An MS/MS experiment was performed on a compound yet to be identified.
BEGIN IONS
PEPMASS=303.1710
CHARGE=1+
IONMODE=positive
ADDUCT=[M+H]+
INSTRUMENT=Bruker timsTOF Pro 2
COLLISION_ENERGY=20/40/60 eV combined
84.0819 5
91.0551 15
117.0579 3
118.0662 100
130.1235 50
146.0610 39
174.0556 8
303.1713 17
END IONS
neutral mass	302.1630
precursor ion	C17H23N2O3+
fragments	146.0610 C9H8NO+; 130.1235 C7H16NO+; 118.0662 C8H8N+
diagnostic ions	91.0551 = benzyl/tropylium
formula	C17H22N2O3
rdbe	8
groups	amide; lactam; benzene ring; pyrrolidine
smiles	CCOCC1CCN(C(=O)CN2C(=O)Cc3ccccc32)C1
